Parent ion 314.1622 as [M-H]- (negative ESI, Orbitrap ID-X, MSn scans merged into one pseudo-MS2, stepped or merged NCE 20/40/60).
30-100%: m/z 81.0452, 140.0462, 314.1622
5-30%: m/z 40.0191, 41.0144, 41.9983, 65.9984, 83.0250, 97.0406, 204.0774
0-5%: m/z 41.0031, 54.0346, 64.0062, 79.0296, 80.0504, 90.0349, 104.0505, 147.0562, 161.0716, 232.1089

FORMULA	C16H21N5O2
PRECURSOR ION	C16H20N5O2-
SMILES	C1(n2cc(C)cn2)CC2CCC(C1)N2c1cc(=O)n(C)c(=O)[nH]1
